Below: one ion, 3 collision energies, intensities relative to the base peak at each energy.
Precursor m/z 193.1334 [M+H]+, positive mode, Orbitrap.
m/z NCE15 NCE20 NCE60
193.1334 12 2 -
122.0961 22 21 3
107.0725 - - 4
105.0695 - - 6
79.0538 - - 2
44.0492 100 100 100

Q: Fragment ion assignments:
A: 122.0961 C8H12N+; 44.0492 C2H6N+
Q: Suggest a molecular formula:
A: C11H16N2O
Q: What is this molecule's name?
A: tocainide
Q: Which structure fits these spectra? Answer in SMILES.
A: O=C(Nc1c(C)cccc1C)C(C)N
